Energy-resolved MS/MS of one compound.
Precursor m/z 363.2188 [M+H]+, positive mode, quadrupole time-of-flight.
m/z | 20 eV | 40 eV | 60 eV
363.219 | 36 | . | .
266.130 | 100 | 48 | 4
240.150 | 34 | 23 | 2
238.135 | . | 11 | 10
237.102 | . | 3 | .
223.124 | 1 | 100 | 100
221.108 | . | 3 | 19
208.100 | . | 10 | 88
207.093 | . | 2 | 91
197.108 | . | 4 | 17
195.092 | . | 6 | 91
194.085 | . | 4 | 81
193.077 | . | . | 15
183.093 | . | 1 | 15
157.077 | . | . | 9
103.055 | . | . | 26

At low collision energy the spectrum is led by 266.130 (C16H16N3O+); at high energy, 223.124 (C15H15N2+) takes over.
Q: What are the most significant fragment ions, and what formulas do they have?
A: 266.130 C16H16N3O+, 240.150 C15H18N3+, 238.135 C15H16N3+, 223.124 C15H15N2+, 221.108 C15H13N2+, 208.100 C14H12N2+, 207.093 C14H11N2+, 197.108 C13H13N2+
Q: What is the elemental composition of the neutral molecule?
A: C22H26N4O
Q: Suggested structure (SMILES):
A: n1ccc(-c2ccccc2)nc1C1CCN(C(=O)NC2CC=CCC2)CC1
